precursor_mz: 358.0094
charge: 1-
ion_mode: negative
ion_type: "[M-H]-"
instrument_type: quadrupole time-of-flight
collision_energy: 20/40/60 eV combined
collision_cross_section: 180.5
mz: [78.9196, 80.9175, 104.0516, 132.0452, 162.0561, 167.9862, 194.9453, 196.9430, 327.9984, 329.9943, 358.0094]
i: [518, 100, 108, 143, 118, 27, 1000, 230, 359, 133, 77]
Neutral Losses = CH2O (formaldehyde) to 327.9984
Formula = C17H14BrNO3
Groups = amide; alcohol; benzene ring; furan; aryl bromide
Smiles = O=C(NC(CO)c1ccccc1)c1cc2cc(Br)ccc2o1
